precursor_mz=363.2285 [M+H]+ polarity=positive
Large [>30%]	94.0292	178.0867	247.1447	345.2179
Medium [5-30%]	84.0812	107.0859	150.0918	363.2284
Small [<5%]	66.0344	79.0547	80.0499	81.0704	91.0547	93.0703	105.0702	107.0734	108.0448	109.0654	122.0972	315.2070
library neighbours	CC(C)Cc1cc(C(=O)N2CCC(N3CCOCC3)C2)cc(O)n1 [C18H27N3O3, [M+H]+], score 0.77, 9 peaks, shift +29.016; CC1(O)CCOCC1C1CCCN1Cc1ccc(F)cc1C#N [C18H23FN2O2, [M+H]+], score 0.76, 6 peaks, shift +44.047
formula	C20H30N2O4
precursor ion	C20H31N2O4+
fragments	345.2179 C20H29N2O3+, 247.1447 C14H19N2O2+, 178.0867 C10H12NO2+, 150.0918 C9H12NO+, 108.0448 C6H6NO+, 107.0859 C8H11+, 94.0292 C5H4NO+, 84.0812 C5H10N+
smiles	CC(C)Cc1cc(C(=O)N2CCCC2C2COCCC2(C)O)cc(O)n1
instrument	Bruker timsTOF Pro 2
collision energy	stepped 20/40/60 eV
ccs	196.3
